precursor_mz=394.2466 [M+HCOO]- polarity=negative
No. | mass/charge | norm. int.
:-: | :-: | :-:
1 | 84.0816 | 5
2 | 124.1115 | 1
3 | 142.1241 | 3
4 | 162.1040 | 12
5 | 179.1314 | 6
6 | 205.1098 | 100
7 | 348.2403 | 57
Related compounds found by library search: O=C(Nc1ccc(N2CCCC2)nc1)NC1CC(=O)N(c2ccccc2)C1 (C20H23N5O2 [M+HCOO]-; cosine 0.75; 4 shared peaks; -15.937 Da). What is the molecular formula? C18H31N5O2. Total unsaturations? 6. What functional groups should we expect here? urea, morpholine. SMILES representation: CC(C)c1nc2n(n1)CC(NC(=O)N1CC(C)(C)OC(C)(C)C1)CC2. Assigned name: 2,2,6,6-tetramethyl-N-[2-(propan-2-yl)-5H,6H,7H,8H-[1,2,4]triazolo[1,5-a]pyridin-6-yl]morpholine-4-carboxamide. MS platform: Bruker timsTOF Pro 2. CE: 40 eV. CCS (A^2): 207.4.
